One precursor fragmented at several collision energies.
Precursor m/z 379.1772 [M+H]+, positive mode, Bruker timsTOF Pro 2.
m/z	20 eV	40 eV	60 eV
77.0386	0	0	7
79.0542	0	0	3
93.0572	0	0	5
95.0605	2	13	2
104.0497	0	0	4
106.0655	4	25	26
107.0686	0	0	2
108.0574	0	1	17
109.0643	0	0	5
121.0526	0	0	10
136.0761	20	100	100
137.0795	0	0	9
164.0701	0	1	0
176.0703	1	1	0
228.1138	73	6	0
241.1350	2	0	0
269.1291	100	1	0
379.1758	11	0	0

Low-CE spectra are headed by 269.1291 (C16H17N2O2+); high-CE spectra are headed by 136.0761 (C8H10NO+).
Assign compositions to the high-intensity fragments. 269.1291 C16H17N2O2+; 228.1138 C13H14N3O+; 136.0761 C8H10NO+; 108.0574 C5H6N3+; 106.0655 C7H8N+; 95.0605 C5H7N2+
What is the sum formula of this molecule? C21H22N4O3
Please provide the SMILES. COc1cccc(NC(=O)CN(Cc2nc(C3CC3)no2)c2ccccc2)c1
